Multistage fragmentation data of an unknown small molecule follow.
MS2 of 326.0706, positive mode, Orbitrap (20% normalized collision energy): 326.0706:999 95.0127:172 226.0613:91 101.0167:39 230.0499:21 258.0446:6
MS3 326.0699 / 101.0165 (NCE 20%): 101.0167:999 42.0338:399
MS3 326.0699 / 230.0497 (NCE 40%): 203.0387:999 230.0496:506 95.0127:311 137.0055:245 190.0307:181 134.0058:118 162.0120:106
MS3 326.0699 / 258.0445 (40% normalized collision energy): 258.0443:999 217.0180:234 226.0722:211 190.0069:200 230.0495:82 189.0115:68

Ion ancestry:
C15H12N5O2S+, minus C5H4O2 gives C10H8N5S+
C15H12N5O2S+, minus C4H4O gives C11H8N5OS+
{"adduct": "[M+H]+", "formula": "C15H11N5O2S", "smiles": "Cc1nnc2sc(-c3ccc(NC(=O)c4ccco4)cc3)nn12"}
